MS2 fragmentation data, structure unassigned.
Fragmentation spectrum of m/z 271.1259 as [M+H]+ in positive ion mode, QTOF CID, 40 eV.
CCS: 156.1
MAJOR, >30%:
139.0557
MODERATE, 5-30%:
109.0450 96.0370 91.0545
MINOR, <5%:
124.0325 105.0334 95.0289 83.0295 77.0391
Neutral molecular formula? C13H16F2N2O2
Degrees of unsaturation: 6
functional_groups: amide; methoxy; tertiary amine; benzene ring; pyrrolidine; aryl fluoride
Which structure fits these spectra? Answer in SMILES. c1cc(CN2CC(F)CC2C(N)=O)c(F)c(OC)c1
Structure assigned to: (2S,4R)-4-fluoro-1-[(2-fluoro-3-methoxyphenyl)methyl]pyrrolidine-2-carboxamide
